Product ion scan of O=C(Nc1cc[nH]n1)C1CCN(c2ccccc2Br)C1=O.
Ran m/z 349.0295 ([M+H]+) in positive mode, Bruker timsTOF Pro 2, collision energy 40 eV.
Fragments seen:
tall (over 30%): [84.056 [C3H6N3+],134.072 [C7H8N3+],187.064]
medium (5 to 30%): [107.061,110.036 [C4H4N3O+],130.066 [C9H8N+],159.069 [C8H7N4+],178.061 [C8H8N3O2+],181.961 [C7H5BrN+],209.992 [C9H9BrN+],237.987 [C10H9BrNO+],265.981 [C11H9BrNO2+]]
short (up to 5%): [122.073 [C6H8N3+],186.056 [C11H8NO2+],209.956 [C8H5BrNO+],331.019 [C14H12BrN4O+]]
